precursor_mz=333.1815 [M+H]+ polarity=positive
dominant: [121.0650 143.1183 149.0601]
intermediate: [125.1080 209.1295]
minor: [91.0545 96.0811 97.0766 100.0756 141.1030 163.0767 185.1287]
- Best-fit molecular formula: C18H24N2O4
- Key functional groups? amide, alcohol, methoxy, tertiary amine, benzene ring, piperazine, pyrrolidine
- Structure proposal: C1Oc2cc(OC)ccc2C1CC(=O)N1CCN2CC(O)CC2C1
- Instrument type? Bruker timsTOF Pro 2
- Which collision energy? 40 eV
- CCS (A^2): 169.7
